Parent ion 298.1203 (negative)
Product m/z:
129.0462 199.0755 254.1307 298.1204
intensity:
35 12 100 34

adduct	[M-H]-
neutral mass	299.1270
formula	C16H17N3O3
fragments	254.1307 C15H16N3O-; 129.0462 C8H5N2-
neutral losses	CO2 (carbon dioxide) to 254.1307
rdbe	10
smiles	CC1CCC(C(=O)O)CN1C(=O)c1ccc2nccnc2c1
instrument	Bruker timsTOF Pro 2
collision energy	stepped 20/40/60 eV
ccs	177.8
